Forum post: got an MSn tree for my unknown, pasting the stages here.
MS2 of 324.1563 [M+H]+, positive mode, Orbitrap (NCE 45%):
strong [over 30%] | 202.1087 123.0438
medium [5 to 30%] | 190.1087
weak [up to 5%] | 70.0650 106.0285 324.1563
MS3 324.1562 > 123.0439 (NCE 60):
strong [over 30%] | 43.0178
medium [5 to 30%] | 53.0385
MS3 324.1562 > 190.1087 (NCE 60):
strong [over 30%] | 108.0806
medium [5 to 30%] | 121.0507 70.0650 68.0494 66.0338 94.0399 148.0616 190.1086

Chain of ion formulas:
C16H18N7O+ -(C7H6N2O)-> C9H12N5+
{"formula": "C16H17N7O", "smiles": "O=C(NCc1nnc2ccc(N3CCCC3)nn12)c1ccncc1"}
